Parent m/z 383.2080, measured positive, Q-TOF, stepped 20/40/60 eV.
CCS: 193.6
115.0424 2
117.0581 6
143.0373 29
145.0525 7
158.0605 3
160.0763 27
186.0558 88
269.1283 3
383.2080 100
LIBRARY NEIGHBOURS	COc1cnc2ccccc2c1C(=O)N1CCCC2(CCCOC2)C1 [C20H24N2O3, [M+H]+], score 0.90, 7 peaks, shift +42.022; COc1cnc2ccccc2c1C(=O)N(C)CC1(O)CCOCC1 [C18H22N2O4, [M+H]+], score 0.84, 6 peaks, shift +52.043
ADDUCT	[M+H]+
NEUTRAL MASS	382.2005
FORMULA	C21H26N4O3
FRAGMENTS	269.1283 C16H17N2O2+; 186.0558 C11H8NO2+; 160.0763 C10H10NO+; 117.0581 C8H7N+
SMILES	COc1cnc2ccccc2c1C(=O)N1CCC(N2CCN(CC)C2=O)CC1
